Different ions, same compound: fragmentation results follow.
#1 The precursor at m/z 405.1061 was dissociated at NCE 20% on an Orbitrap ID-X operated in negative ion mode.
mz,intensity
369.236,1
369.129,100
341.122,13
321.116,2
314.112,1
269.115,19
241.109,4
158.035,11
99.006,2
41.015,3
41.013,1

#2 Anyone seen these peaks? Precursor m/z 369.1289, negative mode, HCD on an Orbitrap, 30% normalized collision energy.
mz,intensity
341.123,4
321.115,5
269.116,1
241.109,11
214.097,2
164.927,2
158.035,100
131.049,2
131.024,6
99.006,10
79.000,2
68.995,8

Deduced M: 370.1367 from 405.1061 as [M+Cl]-; 370.1362 from 369.1289 as [M-H]-.
FORMULA: C15H17F3N6O2
FRAGMENTS: from the [M-H]- precursor, 131.024 C7H3N2O-, 99.006 C2H2F3O-, 68.995 CF3-
SMILES: O=C(Nc1ccc(-n2cnnn2)cc1)N1CCCC(OCC(F)(F)F)C1
